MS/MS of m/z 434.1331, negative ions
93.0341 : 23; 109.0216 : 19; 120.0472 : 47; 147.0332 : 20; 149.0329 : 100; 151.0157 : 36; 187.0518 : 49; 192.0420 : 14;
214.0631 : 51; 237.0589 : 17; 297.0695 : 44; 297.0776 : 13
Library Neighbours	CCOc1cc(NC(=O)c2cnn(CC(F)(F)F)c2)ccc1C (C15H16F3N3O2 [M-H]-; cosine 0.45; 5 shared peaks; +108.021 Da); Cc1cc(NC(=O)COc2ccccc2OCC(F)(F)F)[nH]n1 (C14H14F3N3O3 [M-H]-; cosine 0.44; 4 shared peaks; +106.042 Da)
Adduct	[M+HCOO]-
Candidate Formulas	C20H18F3N3O2 (-0.6 ppm), C9H20F5N5O6 (+3.9 ppm), C13H21FN7O4P (-7.1 ppm), C15H19N9O2S (-8.6 ppm); 115 CHNOPSFCl formulas within 10 ppm
Formula	C20H18F3N3O2
Fragments	149.0329 C5H4F3N2-, 93.0341 C6H5O-
Smiles	c1(COc2ccccc2CNC(=O)c2cnn(CC(F)(F)F)c2)ccccc1
Instrument	Bruker timsTOF Pro 2
Collision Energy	40 eV
Ccs	199.2
